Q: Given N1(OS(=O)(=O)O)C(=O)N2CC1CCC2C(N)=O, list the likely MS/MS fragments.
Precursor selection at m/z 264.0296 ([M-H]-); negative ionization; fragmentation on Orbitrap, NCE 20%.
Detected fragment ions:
79.9568, 9; 95.9517, 15; 96.9595, 13; 264.0284, 100
